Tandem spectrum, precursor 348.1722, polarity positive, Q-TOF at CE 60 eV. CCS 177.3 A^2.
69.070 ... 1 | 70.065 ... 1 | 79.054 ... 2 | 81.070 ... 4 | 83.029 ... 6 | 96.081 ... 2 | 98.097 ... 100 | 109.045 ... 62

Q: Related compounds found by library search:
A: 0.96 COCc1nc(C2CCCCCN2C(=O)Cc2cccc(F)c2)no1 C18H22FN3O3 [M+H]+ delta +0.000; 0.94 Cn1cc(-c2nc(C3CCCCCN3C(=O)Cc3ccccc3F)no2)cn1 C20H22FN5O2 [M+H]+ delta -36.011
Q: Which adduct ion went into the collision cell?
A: [M+H]+
Q: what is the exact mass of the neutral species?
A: 347.1645
Q: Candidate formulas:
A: C18H22FN3O3 (+1.2 ppm), C17H27ClFNO3 (-4.1 ppm), C11H27FN3O6P (+8.0 ppm); 50 CHNOPSFCl formulas within 10 ppm
Q: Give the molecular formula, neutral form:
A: C18H22FN3O3
Q: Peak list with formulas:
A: 109.045 C7H6F+, 98.097 C6H12N+, 81.070 C6H9+
Q: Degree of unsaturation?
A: 9
Q: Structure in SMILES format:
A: COCc1nc(C2CCCCCN2C(=O)Cc2ccccc2F)no1
